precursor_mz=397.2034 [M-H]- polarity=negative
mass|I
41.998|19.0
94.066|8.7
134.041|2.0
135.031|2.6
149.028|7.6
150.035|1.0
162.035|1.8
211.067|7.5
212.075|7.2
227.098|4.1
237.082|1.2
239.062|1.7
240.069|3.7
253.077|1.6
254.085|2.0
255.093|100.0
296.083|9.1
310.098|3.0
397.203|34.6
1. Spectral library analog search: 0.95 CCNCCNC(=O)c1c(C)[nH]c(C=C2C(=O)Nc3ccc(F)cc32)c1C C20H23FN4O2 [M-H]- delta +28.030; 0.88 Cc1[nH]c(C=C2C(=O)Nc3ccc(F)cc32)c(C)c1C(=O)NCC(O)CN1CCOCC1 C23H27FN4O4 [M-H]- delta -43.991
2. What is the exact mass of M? 398.2118
3. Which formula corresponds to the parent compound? C22H27FN4O2
4. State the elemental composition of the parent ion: C22H26FN4O2-
5. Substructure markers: 41.998 = cyanate
6. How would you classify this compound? Organoheterocyclic compounds > Indoles and derivatives > Indolines
7. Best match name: Sunitinib
8. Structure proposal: CCN(CC)CCNC(=O)c1c(C)[nH]c(C=C2C(=O)Nc3ccc(F)cc32)c1C
9. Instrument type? Orbitrap ID-X, MSn scans merged into one pseudo-MS2
10. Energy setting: merged NCE 20/40/45/60
